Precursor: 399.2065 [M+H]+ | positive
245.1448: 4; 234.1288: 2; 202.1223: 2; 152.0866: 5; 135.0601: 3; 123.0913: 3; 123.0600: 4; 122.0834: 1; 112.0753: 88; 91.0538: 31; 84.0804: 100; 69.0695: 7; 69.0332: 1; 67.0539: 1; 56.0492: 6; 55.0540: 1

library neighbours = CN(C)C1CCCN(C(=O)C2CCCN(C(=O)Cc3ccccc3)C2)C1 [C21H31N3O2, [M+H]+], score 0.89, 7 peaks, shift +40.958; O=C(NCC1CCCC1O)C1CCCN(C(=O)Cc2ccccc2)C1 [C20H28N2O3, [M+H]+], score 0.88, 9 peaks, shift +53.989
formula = C23H27FN2O3
fragments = 112.0753 C6H10NO+; 91.0538 C7H7+; 84.0804 C5H10N+
diagnostic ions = 91.0538 = benzyl/tropylium, 84.0804 = tetrahydropyridinium (piperidine type)
smiles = CC(O)(CNC(=O)C1CCCN(C(=O)Cc2ccccc2)C1)c1ccc(F)cc1
instrument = Orbitrap ID-X
collision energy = NCE 60
